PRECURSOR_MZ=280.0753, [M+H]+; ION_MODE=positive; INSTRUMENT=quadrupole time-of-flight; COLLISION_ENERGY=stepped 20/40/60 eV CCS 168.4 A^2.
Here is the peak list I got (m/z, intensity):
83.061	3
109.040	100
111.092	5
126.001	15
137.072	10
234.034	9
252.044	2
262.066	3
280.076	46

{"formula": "C12H13N3O3S", "precursor_ion": "C12H14N3O3S+", "smiles": "CCn1nc(C)cc1C(=O)Nc1cc(C(=O)O)cs1"}
